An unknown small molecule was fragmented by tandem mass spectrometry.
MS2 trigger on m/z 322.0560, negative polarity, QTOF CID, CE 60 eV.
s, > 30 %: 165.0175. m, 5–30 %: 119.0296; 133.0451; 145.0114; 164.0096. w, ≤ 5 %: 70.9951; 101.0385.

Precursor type [M-H]-; M(neutral) = 322.0560 + 1.0073 = 323.0633 Da.
Elemental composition C15H14FNO4S (+1.6 ppm, RDBE 9), picked from 76 formulas within 10 ppm.
Interpretation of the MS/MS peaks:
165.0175 C9H6FS-, loss of C6H7NO4
164.0096 C9H5FS-, loss of C6H8NO4
145.0114 C9H5S-, loss of C6H8FNO4
Note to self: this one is Cc1c(C(=O)N2CCOCC2C(=O)O)sc2cccc(F)c12, C15H14FNO4S.
